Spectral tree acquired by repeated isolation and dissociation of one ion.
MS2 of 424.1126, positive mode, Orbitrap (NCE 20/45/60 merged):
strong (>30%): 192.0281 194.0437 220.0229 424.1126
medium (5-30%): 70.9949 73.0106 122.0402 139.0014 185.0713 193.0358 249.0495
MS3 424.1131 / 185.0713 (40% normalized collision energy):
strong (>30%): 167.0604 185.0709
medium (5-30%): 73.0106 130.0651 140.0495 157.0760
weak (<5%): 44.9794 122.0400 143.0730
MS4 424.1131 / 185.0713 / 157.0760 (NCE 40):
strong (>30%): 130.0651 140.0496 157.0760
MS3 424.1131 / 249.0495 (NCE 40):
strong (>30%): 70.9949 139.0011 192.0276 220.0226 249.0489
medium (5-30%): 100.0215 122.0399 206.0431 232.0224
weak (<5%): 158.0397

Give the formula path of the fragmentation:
C22H19FN3O3S+, minus C11H10FNO2S gives C11H9N2O+, minus CO gives C10H9N2+
C22H19FN3O3S+, minus C10H9NO2 gives C12H10FN2OS+
Question: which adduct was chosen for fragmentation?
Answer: [M+H]+
Question: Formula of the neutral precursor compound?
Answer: C22H18FN3O3S
Question: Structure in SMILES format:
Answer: Cc1nc(-c2ccccc2F)sc1C(=O)NC(Cc1c[nH]c2ccccc12)C(=O)O
